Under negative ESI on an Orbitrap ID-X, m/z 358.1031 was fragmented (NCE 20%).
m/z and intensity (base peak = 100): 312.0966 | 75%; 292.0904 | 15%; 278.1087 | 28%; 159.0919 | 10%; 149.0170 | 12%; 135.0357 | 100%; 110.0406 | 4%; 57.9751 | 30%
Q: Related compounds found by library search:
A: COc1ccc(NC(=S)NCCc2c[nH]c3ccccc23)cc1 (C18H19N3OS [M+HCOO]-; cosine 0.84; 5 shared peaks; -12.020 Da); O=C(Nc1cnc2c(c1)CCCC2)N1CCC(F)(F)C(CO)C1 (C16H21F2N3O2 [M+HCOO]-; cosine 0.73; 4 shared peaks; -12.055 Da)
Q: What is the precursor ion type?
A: [M+HCOO]-
Q: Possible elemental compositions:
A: C17H16FN3S (0.0 ppm), C10H20ClN3O6 (+2.7 ppm), C16H15N3O4 (-4.3 ppm); 23 CHNOPSFCl formulas within 5 ppm
Q: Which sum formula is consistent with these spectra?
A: C17H16FN3S
Q: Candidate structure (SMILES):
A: N(CCc1c[nH]c2ccccc12)C(=S)Nc1ccccc1F
